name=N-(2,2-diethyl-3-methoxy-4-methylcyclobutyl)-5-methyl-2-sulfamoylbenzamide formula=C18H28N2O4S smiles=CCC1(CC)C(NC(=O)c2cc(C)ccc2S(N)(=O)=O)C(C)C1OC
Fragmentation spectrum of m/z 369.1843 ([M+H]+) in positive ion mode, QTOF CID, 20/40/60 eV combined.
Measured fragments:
>30%: 81.0707; 123.1175; 198.0226; 337.1592; 369.1852
5-30%: 79.0551; 85.0656; 89.0393; 95.0863; 117.0340; 134.9906; 151.9932; 153.0007; 155.1435; 180.9959; 215.0491
